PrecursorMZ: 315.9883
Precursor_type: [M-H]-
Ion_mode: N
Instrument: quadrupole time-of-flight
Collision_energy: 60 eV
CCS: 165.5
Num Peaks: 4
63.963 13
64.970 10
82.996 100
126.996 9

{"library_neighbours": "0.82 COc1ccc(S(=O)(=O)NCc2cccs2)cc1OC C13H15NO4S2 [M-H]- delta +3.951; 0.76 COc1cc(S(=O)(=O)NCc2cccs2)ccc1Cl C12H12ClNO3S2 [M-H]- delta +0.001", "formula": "C12H12ClNO3S2", "precursor_ion": "C12H11ClNO3S2-", "fragments": "126.996 C6H4ClO-, 82.996 C4H3S-, 64.970 HO2S-, 63.963 O2S-", "name": "5-chloro-2-methoxy-N-[(thiophen-2-yl)methyl]benzene-1-sulfonamide", "smiles": "c1ccc(CNS(=O)(=O)c2cc(Cl)ccc2OC)s1"}
